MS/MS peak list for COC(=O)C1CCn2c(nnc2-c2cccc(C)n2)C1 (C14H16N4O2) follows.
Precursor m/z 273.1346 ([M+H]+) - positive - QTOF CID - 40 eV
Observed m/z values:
DOMINANT, over 30%: 213.1141	273.1352. INTERMEDIATE, 5 to 30%: 92.0499	106.0657	119.0612	145.0783	169.0814	170.0849	174.0905	185.1080	211.0984.
